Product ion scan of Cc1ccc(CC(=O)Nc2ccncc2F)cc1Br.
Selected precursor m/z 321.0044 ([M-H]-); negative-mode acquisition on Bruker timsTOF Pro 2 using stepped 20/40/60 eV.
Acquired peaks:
            MZ  INTENSITY (%)
=============================
       321.004             68
       300.997             39
       208.960              3
       182.981             12
       111.036              6
        78.919            100
CCS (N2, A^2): 167.4
